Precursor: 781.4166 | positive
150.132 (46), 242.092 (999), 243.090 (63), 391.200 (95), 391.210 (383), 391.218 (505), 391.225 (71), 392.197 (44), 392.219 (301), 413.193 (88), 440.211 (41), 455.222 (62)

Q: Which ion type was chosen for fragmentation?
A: [2M+H]+
Q: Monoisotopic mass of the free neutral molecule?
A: 390.2056
Q: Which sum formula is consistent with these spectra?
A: C23H26N4O2
Q: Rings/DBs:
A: 13
Q: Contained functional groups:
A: amide; benzene ring; pyridine; pyrimidine
Q: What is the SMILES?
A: Cc1nc(-c2cccnc2)[nH]c(=O)c1CCC(=O)N(C)c1ccc(C(C)C)cc1
Q: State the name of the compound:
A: N-methyl-3-[4-methyl-6-oxo-2-(pyridin-3-yl)-1,6-dihydropyrimidin-5-yl]-N-[4-(propan-2-yl)phenyl]propanamide
Q: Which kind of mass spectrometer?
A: Bruker timsTOF Pro 2
Q: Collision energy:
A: 20/40/60 eV combined
Q: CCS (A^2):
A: 281.2
